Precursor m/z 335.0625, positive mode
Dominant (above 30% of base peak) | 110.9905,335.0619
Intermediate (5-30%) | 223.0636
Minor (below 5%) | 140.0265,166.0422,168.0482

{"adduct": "[M+H]+", "formula": "C16H15ClN2O2S", "fragments": "223.0636 C11H12ClN2O+, 168.0482 C8H10NOS+, 110.9905 C5H3OS+", "groups": "amide, lactam, benzene ring, thiophene, aryl chloride", "smiles": "CN(C(=O)c1ccsc1)C1CCN(c2ccccc2Cl)C1=O", "name": "N-[1-(2-chlorophenyl)-2-oxopyrrolidin-3-yl]-N-methylthiophene-3-carboxamide", "instrument": "Bruker timsTOF Pro 2", "collision_energy": "20 eV", "ccs": "173.2"}
